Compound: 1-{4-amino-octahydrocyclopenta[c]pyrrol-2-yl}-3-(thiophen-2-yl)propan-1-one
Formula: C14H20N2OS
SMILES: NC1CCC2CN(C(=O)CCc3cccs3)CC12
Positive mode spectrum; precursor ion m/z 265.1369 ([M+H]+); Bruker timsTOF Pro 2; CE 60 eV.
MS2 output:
68.980:21 77.039:74[C6H5+] 79.054:193[C6H7+] 81.070:436[C6H9+] 91.056:36[C7H7+] 93.070:29[C7H9+] 97.011:999[C5H5S+] 110.097:185[C7H12N+] 111.027:30[C6H7S+] 127.124:31[C7H15N2+]
